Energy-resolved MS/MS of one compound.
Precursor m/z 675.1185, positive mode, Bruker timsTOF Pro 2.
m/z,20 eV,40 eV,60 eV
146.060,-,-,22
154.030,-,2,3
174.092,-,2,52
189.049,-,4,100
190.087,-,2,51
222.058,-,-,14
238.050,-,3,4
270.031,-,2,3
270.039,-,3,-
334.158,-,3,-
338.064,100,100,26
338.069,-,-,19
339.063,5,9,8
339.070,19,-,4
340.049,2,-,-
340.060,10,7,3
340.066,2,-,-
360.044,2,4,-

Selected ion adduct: [2M+H]+. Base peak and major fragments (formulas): 222.058 C11H12NO2S+, 174.092 C11H12NO+, 146.060 C9H8NO+. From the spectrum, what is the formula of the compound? C14H15N3O3S2. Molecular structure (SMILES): O=C(NCc1ccc(S(=O)(=O)Nc2nccs2)cc1)C1CC1. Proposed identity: N-({4-[(1,3-thiazol-2-yl)sulfamoyl]phenyl}methyl)cyclopropanecarboxamide.
